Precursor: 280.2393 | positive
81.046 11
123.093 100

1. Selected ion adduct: [M+H]+
2. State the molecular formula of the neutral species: C16H29N3O
3. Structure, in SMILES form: CC(C)n1cc(CNCC2CCOC2C(C)(C)C)cn1
4. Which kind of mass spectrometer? Bruker timsTOF Pro 2
5. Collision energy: 20 eV
6. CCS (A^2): 173.3
